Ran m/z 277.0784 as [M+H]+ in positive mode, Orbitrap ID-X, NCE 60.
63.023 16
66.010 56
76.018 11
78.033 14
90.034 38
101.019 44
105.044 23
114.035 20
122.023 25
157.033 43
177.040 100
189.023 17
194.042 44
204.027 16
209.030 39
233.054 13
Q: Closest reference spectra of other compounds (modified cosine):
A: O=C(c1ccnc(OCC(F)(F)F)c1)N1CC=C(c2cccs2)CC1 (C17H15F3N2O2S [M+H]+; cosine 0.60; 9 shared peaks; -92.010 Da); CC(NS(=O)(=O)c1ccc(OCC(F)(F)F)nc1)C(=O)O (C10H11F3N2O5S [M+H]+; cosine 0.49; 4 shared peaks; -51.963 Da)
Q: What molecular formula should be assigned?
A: C11H11F3N2O3
Q: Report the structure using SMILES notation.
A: O=C(c1ccnc(OCC(F)(F)F)c1)N1CC(O)C1
